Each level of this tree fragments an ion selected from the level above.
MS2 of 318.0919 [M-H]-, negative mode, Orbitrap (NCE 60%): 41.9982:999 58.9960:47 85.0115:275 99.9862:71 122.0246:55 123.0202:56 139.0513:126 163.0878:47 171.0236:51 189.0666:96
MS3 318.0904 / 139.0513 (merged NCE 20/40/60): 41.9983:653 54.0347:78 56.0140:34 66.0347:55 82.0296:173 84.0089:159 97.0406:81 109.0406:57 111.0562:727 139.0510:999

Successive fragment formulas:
C15H16N3O3S-, minus C9H9NOS gives C6H7N2O2-
{"formula": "C15H17N3O3S", "smiles": "O=C(CN1C(=O)NC2(CCSC2)C1=O)NCc1ccccc1"}
